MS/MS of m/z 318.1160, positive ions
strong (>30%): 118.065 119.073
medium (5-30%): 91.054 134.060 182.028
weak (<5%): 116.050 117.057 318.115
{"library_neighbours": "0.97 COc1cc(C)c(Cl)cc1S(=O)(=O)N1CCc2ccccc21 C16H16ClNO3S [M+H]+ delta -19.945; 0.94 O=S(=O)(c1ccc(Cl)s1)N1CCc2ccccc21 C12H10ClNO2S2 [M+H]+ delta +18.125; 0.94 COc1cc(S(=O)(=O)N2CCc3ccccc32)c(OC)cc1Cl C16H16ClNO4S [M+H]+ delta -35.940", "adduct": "[M+H]+", "neutral_mass": "317.1086", "formula": "C17H19NO3S", "fragments": "182.028 C8H8NO2S+; 119.073 C8H9N+; 118.065 C8H8N+; 91.054 C7H7+", "smiles": "COc1cc(C)c(C)cc1S(=O)(=O)N1CCc2ccccc21", "instrument": "Bruker timsTOF Pro 2", "collision_energy": "stepped 20/40/60 eV", "ccs": "171.1"}
